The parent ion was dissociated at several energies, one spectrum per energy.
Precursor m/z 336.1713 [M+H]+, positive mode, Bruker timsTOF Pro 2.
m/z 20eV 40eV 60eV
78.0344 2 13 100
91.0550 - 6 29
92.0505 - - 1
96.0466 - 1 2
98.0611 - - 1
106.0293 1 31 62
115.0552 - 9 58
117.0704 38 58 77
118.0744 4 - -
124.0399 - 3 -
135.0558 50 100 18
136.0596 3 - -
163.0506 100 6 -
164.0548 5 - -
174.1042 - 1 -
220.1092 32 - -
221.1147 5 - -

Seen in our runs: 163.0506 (C8H7N2O2+) tops the low-energy scan, 78.0344 (C5H4N+) tops the high-energy scan.
1. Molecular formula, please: C20H21N3O2
2. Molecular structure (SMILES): O=C(NCC(=O)N(C1CC1)C1CCc2ccccc21)c1ccccn1
